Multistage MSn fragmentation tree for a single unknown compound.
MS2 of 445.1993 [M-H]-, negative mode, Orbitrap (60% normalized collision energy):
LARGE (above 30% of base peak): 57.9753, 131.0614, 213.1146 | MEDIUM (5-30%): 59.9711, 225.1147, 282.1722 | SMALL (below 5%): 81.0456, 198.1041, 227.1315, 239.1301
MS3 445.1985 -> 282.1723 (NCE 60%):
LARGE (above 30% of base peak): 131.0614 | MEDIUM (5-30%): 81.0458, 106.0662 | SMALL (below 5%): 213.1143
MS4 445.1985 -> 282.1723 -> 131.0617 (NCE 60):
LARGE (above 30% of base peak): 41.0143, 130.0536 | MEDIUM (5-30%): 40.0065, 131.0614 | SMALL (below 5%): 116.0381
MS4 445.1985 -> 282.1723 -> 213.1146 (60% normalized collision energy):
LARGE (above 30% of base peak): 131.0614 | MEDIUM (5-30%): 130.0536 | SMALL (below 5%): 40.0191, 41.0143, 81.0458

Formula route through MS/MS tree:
C24H25N6O3- -(C8H5NO3)-> C16H20N5- -(C8H13N3)-> C8H7N2-
C24H25N6O3- -(C8H5NO3)-> C16H20N5- -(C4H7N)-> C12H13N4-
1. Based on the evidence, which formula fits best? C24H26N6O3
2. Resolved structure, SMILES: Cc1ccc(Nc2nc(C)cc(N3CCN(C(=O)Nc4ccc5c(c4)OCO5)CC3)n2)cc1
3. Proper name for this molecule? N-(2H-1,3-BENZODIOXOL-5-YL)-4-{6-METHYL-2-[(4-METHYLPHENYL)AMINO]PYRIMIDIN-4-YL}PIPERAZINE-1-CARBOXAMIDE
